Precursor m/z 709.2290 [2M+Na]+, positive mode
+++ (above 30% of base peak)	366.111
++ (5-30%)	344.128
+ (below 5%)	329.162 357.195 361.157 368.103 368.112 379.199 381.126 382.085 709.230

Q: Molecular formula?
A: C14H21N3O5S
Q: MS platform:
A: Bruker timsTOF Pro 2
Q: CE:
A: 20 eV
Q: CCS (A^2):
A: 258.8
